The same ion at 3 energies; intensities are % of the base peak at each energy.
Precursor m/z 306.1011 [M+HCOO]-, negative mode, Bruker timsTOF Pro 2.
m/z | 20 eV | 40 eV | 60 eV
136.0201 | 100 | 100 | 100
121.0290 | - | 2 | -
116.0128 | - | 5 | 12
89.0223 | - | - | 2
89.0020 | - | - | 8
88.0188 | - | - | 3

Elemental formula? C12H12FN5O. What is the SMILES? c1(COc2ccc(C#N)c(F)c2)nnnn1CCC.
